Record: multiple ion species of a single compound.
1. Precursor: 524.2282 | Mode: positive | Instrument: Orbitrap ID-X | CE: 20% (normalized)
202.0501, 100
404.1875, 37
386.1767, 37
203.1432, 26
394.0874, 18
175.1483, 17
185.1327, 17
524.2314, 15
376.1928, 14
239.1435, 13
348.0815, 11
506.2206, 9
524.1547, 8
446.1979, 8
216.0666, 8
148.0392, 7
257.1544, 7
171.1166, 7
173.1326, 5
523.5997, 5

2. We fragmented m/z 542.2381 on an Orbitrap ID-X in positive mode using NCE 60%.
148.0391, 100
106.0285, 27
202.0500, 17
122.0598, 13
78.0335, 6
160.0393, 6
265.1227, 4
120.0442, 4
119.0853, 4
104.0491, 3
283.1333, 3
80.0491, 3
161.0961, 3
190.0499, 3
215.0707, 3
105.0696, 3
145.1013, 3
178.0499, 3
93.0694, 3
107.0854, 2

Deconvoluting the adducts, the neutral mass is 541.2315 from 524.2282 as [M+H-H2O]+; 541.2308 from 542.2381 as [M+H]+.
1. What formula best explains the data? C29H35NO9
2. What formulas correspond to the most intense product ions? from the [M+H-H2O]+ precursor, 404.1875 C25H26NO4+, 386.1767 C25H24NO3+, 376.1928 C24H26NO3+, 203.1432 C14H19O+, 202.0501 C11H8NO3+
3. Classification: Steroid lactones
4. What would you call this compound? 7-deacetylpyripyropene A
5. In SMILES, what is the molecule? CC(=O)OCC1(C)C(OC(C)=O)CCC2(C)C1CC(O)C1(C)Oc3cc(-c4cccnc4)oc(=O)c3C(O)C21
6. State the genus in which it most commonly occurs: Aspergillus
